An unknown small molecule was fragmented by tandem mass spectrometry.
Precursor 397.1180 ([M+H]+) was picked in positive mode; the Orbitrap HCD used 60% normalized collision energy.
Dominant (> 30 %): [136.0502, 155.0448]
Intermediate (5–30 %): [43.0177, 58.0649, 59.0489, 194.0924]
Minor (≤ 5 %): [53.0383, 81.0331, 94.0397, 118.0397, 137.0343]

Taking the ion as [M+H]+, the neutral mass is 397.1180 - 1.0073 = 396.1107 Da.
Formula: C19H17ClN6O2, +1.4 ppm, RDBE 14 (one of 100 candidates at 5 ppm).
Given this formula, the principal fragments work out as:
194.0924 C9H12N3O2+, loss of C10H6ClN3
136.0502 C6H6N3O+, loss of C13H12ClN3O
58.0649 C3H8N+, loss of C16H10ClN5O2
43.0177 C2H3O+, loss of C17H15ClN6O
Annotated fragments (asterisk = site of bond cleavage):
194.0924 *CC(C)NC(=O)c1cc(C(C)=O)n[nH]1
136.0502 *c1cc(C(=O)NC(*)C)[nH]n1
58.0649 *CC(C)N*
Pretty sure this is CC(=O)c1cc(C(=O)NC(C)Cn2ccc(-c3ccc(C#N)c(Cl)c3)n2)[nH]n1 - formula checks out as C19H17ClN6O2.
